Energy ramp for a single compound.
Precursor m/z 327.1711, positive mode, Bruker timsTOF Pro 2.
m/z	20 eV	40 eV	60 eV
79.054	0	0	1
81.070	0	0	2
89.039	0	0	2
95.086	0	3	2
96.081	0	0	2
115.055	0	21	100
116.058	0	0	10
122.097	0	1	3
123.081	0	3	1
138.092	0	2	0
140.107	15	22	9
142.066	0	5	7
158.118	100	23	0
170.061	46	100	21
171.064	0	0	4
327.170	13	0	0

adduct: [M+H]+
fragments: 170.061 C11H8NO+, 158.118 C8H16NO2+, 140.107 C8H14NO+
formula: C19H22N2O3
smiles: C(CC1CCCCN1C(=O)c1ccc(-c2ccccc2)[nH]1)C(=O)O
